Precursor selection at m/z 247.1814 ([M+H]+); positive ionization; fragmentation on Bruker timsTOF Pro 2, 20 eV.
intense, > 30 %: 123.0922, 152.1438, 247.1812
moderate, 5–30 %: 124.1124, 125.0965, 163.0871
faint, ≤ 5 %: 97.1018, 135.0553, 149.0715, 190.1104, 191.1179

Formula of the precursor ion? C15H23N2O+
Write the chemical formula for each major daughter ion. 163.0871 C9H11N2O+; 152.1438 C10H18N+; 125.0965 C8H13O+; 124.1124 C8H14N+; 123.0922 C7H11N2+
Q: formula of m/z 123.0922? C7H11N2+
What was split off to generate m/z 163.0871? C6H12
What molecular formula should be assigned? C15H22N2O
Degrees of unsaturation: 6
Putative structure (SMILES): CCN(C(=O)C1C(C)(C)C1(C)C)c1cccnc1
